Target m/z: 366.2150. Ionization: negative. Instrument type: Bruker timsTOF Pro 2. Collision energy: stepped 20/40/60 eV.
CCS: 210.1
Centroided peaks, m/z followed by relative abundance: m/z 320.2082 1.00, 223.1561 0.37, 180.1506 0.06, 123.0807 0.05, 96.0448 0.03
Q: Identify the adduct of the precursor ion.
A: [M+HCOO]-
Q: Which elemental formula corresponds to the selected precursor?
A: C17H28N5O4-
Q: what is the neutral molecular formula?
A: C16H27N5O2
Q: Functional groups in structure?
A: lactam; urea; pyrazole
Q: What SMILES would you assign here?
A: CC(C)Cn1ncc(NC(=O)NC2CC(=O)N(C)C2)c1C(C)C
Q: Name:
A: 1-[(3S)-1-methyl-5-oxopyrrolidin-3-yl]-3-[1-(2-methylpropyl)-5-(propan-2-yl)-1H-pyrazol-4-yl]urea
